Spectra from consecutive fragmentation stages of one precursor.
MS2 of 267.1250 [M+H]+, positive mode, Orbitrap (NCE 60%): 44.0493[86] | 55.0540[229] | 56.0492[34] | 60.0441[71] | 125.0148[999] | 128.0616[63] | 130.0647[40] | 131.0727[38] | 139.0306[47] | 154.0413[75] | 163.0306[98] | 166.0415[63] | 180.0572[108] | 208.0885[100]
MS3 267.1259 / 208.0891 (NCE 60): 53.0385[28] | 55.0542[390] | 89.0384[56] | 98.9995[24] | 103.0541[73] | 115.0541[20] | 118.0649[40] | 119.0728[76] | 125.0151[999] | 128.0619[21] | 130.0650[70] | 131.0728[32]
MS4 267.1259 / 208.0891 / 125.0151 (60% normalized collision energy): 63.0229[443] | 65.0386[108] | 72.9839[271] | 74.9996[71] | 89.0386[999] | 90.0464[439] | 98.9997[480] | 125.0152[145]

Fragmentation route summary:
C14H20ClN2O+, minus C2H5NO gives C12H15ClN+, minus C5H9N gives C7H6Cl+
Formula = C14H19ClN2O
Smiles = CC(=O)NC1CCNC(Cc2ccc(Cl)cc2)C1
